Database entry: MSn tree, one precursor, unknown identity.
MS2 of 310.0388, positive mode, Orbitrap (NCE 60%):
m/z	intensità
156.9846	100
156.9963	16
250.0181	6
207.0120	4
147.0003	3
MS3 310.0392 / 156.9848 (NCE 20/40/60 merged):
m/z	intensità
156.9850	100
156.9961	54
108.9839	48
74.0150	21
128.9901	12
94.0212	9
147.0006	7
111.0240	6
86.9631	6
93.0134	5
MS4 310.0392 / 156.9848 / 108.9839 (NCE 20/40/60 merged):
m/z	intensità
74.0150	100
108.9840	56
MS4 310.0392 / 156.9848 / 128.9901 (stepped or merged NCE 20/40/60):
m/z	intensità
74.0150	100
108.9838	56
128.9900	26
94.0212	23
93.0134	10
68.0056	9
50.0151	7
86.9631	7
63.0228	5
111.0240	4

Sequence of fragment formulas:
C13H10ClFN3O3+, minus C6H7N3O2 gives C7H3ClFO+, minus CHFO gives C6H2Cl+
C13H10ClFN3O3+, minus C6H7N3O2 gives C7H3ClFO+, minus CO gives C6H3ClF+
ADDUCT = [M+H]+
FORMULA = C13H9ClFN3O3
SMILES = c1cc(F)c(C(=O)Nc2nccnc2C(=O)OC)cc1Cl
NAME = methyl 3-(5-chloro-2-fluorobenzamido)pyrazine-2-carboxylate
